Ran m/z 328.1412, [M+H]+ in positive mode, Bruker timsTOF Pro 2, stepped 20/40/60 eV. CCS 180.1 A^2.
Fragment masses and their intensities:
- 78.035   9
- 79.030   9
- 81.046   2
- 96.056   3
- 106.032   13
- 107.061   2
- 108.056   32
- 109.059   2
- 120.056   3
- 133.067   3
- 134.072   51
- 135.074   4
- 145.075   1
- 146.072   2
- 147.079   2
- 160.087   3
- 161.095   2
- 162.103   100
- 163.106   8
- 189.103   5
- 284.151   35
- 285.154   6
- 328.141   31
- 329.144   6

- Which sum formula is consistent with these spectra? C16H17N5O3
- Output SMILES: O=C(NC1CCCN(c2ncccn2)C1)c1ccc(C(=O)O)nc1
